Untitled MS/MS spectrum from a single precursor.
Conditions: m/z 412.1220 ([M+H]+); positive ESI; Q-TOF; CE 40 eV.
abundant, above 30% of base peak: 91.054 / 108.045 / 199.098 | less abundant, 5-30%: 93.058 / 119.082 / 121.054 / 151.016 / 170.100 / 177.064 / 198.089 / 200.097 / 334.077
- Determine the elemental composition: C22H21NO5S
- Detected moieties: carboxylic acid; aniline nitrogen; sulfonamide; benzene ring
- Structure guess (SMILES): O=C(O)CCc1ccc(S(=O)(=O)Nc2ccc(OCc3ccccc3)cc2)cc1
